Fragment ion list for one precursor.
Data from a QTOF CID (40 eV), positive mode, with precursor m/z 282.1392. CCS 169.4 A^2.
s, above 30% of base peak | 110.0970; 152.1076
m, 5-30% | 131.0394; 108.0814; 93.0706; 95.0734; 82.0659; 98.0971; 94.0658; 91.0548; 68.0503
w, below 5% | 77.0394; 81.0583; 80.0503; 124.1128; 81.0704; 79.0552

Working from [M+H]+: M = 282.1392 - 1.0073 = 281.1319 Da.
Formula: C12H19N5OS, +3.2 ppm, RDBE 6 (one of 19 candidates at 10 ppm).
Fragments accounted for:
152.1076 C9H14NO+, loss of C3H6N4S
131.0394 C3H7N4S+, loss of C9H13NO
110.0970 C7H12N+, loss of C5H8N4OS
108.0814 C7H10N+, loss of C5H10N4OS
95.0734 C6H9N+, loss of C6H11N4OS
Fragment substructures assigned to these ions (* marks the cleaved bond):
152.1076 *C(C)c1ncc(C(C)(C)C)o1
131.0394 *Sc1nnc(N)n1C
Record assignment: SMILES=CC(C)(C)c1cnc(C(C)Sc2nnc(N)n2C)o1; formula=C12H19N5OS
Positional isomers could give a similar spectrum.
